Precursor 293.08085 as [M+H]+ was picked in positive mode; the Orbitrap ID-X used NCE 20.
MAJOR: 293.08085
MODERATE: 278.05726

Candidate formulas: C18H12O4 (+0.1 ppm), C10H14ClFN4O3 (-0.9 ppm), C10H16N2O6S (+2.3 ppm), C9H6F2N10 (-3.2 ppm), C8H18FO8P (+4.2 ppm); 27 CHNOPSFCl formulas within 5 ppm. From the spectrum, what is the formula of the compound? C18H12O4. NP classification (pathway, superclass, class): Shikimates and Phenylpropanoids / Flavonoids / Flavonols. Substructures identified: methoxy; benzene ring; furan. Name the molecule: Karanjin. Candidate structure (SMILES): COc1c(-c2ccccc2)oc2c(ccc3occc32)c1=O.
